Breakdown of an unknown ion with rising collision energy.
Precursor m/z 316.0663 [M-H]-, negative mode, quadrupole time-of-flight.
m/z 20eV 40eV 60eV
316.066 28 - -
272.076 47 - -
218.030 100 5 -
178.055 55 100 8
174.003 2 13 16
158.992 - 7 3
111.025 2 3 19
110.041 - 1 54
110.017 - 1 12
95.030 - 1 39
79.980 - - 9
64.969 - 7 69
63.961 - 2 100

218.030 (C8H9FNO3S-) rules the low-energy spectrum, and 63.961 (O2S-) rules the high-energy one.
Formula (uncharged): C13H16FNO5S. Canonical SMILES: O=C(O)c1cc(F)cc(S(=O)(=O)NCCOC2CCC2)c1. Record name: 3-[(2-cyclobutoxyethyl)sulfamoyl]-5-fluorobenzoic acid.
